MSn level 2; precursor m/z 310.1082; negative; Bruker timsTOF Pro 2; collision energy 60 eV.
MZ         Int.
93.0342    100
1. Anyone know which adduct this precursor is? [M-H]-
2. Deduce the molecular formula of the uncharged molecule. C18H17NO4
3. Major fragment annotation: 93.0342 C6H5O-
4. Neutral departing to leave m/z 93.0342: C12H11NO3
5. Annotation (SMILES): O=C(O)C1CCN(C(=O)c2cccc(Oc3ccccc3)c2)C1
